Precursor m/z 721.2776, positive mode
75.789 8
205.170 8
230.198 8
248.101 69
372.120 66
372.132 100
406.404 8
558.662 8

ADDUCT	[2M+Na]+
NEUTRAL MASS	349.1426
FORMULA	C20H19N3O3
GROUPS	amide; benzene ring; pyridine
SMILES	CCNC(=O)c1cccc(NC(=O)Cn2ccc(=O)c3ccccc32)c1
INSTRUMENT	Bruker timsTOF Pro 2
COLLISION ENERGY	60 eV
CCS	207.7
